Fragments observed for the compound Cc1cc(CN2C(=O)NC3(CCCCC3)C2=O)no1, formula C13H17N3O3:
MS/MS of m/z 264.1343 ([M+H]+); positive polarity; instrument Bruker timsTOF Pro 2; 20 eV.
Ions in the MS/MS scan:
m/z	intensidade	atribuição
264.1350	100	C13H18N3O3+
153.1029	76	C8H13N2O+
181.0976	9	C9H13N2O2+
110.0969	6	C7H12N+
98.0970	4	C6H12N+
124.0764	4	C7H10NO+
246.1238	3	C13H16N3O2+
113.0719	2	C5H9N2O+
Collision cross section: 158.9
